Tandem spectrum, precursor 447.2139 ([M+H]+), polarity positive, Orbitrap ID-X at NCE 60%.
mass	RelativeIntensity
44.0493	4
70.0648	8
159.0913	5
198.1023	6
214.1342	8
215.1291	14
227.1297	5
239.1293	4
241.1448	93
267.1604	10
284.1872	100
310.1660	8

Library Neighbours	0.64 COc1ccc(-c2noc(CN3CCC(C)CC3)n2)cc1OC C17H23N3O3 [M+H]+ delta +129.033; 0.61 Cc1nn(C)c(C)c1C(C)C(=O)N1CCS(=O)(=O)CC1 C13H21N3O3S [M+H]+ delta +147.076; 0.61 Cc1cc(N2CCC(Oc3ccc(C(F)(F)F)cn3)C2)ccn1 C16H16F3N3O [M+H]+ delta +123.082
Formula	C24H26N6O3
Fragments	310.1660 C17H20N5O+, 284.1872 C16H22N5+, 267.1604 C16H19N4+, 241.1448 C14H17N4+, 215.1291 C12H15N4+, 198.1023 C12H12N3+, 159.0913 C10H11N2+, 70.0648 C4H8N+
Smiles	C(=O)(Nc1ccc2c(c1)OCO2)N1CCN(c2cc(C)nc(Nc3ccc(C)cc3)n2)CC1
Name	N-(2H-1,3-BENZODIOXOL-5-YL)-4-{6-METHYL-2-[(4-METHYLPHENYL)AMINO]PYRIMIDIN-4-YL}PIPERAZINE-1-CARBOXAMIDE
